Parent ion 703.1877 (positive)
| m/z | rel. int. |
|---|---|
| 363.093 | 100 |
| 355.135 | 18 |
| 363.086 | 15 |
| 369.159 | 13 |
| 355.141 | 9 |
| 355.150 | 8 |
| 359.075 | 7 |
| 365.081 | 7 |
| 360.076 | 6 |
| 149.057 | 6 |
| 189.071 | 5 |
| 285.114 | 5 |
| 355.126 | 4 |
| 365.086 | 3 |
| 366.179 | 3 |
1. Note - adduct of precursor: [2M+Na]+
2. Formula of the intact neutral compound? C14H17FN4O3S
3. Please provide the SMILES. n1nc(C2CN(S(=O)(=O)Cc3ccc(F)cc3)CC2OC)c[nH]1
4. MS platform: Bruker timsTOF Pro 2
5. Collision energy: 20/40/60 eV combined
6. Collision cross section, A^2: 250.2
